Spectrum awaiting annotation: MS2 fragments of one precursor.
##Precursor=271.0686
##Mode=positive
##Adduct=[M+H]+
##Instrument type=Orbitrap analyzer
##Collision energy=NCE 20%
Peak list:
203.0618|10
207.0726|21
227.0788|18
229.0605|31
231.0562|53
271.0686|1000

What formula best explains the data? C12H9F3N2O2. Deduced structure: Cc1nn(-c2cccc(F)c2)c(C(F)F)c1C(=O)O.
